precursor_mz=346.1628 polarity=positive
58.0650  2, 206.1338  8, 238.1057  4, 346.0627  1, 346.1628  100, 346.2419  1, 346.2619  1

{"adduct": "[M+H]+", "candidate_formulas": "C20H24FNOS (-2.1 ppm), C13H24N5O4P (-3.1 ppm), C11H23F3N5O2P (+4.0 ppm), C11H27N3O7S (-4.2 ppm), C14H29ClFNO3S (+4.2 ppm); 26 CHNOPSFCl formulas within 5 ppm", "formula": "C20H24FNOS", "fragments": "238.1057 C13H17FNS+; 206.1338 C13H17FN+", "smiles": "COc1ccc(SCC2CN(C)CCC2c2ccc(F)cc2)cc1", "name": "4-({[4-(4-fluorophenyl)-1-methyl-3-piperidinyl]methyl}sulfanyl)phenyl methyl ether", "instrument": "Orbitrap ID-X", "collision_energy": "NCE 20%"}
